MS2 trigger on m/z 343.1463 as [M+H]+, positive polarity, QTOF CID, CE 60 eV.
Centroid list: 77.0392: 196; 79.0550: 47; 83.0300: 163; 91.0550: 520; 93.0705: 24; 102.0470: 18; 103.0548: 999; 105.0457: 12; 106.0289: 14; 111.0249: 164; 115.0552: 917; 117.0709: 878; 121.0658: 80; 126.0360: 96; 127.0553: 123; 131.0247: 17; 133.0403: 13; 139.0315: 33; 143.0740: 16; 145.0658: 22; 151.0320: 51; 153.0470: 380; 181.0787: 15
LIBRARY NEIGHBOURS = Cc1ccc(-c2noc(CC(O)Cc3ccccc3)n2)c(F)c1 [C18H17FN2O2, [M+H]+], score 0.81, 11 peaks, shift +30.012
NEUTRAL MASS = 342.1380
FORMULA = C19H19FN2O3
SMILES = c1ccccc1CC(O)Cc1nc(-c2ccc(OCC)c(F)c2)no1
